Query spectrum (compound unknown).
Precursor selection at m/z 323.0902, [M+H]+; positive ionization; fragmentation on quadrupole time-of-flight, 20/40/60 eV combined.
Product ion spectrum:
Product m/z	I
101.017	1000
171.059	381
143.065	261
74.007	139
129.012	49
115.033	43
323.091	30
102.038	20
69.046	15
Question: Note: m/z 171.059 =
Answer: C7H11N2OS+
Question: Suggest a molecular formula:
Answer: C10H13F3N6OS
Question: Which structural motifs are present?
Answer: thioether, trifluoromethyl
Question: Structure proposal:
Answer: CC(C)c1noc(C(C)Sc2nnnn2CC(F)(F)F)n1
Question: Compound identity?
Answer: 5-({1-[3-(propan-2-yl)-1,2,4-oxadiazol-5-yl]ethyl}sulfanyl)-1-(2,2,2-trifluoroethyl)-1H-1,2,3,4-tetrazole
